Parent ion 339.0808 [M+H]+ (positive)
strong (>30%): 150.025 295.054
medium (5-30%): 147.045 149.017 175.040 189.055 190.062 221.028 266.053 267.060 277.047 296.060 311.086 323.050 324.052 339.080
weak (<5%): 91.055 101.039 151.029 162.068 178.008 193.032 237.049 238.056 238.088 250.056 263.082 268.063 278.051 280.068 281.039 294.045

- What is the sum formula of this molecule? C18H14N2O3S
- What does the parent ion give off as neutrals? CO (carbon monoxide) to 311.086
- Give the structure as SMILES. COc1ccc(C=c2sc3nc4ccccc4n3c2=O)cc1OC
- Instrument: Bruker timsTOF Pro 2
- CE: 40 eV
- CCS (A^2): 179.4
